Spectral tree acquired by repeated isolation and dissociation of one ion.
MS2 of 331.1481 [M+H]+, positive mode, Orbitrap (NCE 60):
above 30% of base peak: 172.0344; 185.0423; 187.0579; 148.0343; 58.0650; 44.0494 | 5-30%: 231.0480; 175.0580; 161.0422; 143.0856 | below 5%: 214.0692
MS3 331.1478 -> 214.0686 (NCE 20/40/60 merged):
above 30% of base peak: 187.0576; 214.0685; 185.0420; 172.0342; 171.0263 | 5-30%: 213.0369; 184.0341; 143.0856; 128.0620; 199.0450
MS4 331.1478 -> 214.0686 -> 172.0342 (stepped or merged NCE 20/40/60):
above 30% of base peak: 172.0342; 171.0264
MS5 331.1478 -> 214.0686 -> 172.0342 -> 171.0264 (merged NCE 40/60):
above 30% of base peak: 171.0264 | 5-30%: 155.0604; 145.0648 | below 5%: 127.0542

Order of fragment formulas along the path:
C18H23N2O2S+ -(C5H11NO2)-> C13H12NS+ -(C2H4N)-> C11H8S+ -(H)-> C11H7S+
Formula	C18H22N2O2S
Smiles	CCOC(=O)C(C#N)(CCN(C)C)c1csc2ccc(C)cc12
